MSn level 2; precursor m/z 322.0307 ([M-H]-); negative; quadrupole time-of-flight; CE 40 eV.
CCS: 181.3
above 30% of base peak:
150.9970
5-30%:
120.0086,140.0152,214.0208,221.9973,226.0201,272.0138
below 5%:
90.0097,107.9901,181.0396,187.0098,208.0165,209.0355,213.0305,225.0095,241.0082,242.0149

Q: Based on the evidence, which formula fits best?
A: C13H10FN3O4S
Q: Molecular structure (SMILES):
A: O=C(Nc1nc2c(s1)COCC2)c1ccc([N+](=O)[O-])cc1F
